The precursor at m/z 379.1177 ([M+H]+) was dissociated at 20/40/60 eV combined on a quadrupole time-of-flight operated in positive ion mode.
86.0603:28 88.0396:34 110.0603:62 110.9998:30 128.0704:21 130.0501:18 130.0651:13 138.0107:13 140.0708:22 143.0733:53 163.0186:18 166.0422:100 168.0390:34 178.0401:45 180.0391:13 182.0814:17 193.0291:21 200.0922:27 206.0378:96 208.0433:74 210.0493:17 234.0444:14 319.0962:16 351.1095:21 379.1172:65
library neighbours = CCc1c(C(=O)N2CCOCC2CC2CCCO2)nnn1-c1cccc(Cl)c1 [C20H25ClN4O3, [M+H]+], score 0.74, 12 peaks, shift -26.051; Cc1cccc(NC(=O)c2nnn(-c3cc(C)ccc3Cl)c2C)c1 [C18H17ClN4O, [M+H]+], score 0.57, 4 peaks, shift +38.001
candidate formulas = C12H16F2N6O6 (+1.3 ppm), C17H19ClN4O4 (+2.5 ppm), C19H10N10 (+3.8 ppm), C14H22F4O5S (-5.2 ppm), C17H22Cl2F2N2O (+7.1 ppm); 144 CHNOPSFCl formulas within 10 ppm
formula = C17H19ClN4O4
smiles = CCc1c(C(=O)N2CCOC(CC(=O)O)C2)nnn1-c1cccc(Cl)c1
